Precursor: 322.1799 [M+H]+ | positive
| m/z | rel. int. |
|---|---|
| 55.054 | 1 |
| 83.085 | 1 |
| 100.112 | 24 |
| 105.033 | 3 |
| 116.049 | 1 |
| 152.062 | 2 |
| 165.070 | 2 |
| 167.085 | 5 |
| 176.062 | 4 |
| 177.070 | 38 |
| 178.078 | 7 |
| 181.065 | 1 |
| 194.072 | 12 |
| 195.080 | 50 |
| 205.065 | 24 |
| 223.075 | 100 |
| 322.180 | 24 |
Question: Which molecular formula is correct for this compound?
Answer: C21H23NO2
Question: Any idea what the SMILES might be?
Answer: O=C1c2ccccc2C(O)(Cc2ccccc2)N1C1CCCCC1
Question: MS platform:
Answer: Orbitrap ID-X
Question: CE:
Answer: stepped or merged NCE 15/20/30/60
